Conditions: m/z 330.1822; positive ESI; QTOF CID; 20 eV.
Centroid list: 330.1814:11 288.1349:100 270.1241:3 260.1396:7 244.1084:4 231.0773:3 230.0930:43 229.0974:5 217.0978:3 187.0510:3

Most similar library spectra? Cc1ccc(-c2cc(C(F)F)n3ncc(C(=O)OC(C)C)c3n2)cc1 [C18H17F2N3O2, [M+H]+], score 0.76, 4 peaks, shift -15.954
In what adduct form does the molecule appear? [M+H]+
Neutral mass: 329.1739
Possible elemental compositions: C13H26F3N3OS (+0.2 ppm), C18H23N3O3 (+3.0 ppm), C16H20FN7 (-4.6 ppm); 34 CHNOPSFCl formulas within 10 ppm
Which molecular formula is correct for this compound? C18H23N3O3
Give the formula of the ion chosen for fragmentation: C18H24N3O3+
Which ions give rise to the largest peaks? 288.1349 C15H18N3O3+, 260.1396 C14H18N3O2+, 244.1084 C13H14N3O2+, 230.0930 C12H12N3O2+, 229.0974 C13H13N2O2+
Top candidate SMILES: CC1CN(C(=O)c2cc(C3CC3)nc3onc(C(C)C)c23)CCO1
